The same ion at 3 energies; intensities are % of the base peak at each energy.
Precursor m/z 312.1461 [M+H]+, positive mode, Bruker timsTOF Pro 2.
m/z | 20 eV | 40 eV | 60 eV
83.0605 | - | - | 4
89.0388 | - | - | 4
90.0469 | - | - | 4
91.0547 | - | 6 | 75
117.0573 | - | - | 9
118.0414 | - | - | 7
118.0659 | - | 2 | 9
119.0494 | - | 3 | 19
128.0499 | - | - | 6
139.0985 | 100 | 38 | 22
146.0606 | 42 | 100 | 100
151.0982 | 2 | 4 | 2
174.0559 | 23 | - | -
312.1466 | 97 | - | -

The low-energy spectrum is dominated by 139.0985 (C6H11N4+), the high-energy spectrum by 146.0606 (C9H8NO+).
1. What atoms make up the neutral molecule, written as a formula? C16H17N5O2
2. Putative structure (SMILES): C1CC1c1nnc(NC(=O)CN2Cc3ccccc3C2=O)n1C
3. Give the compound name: N-(5-cyclopropyl-4-methyl-4H-1,2,4-triazol-3-yl)-2-(1-oxo-2,3-dihydro-1H-isoindol-2-yl)acetamide
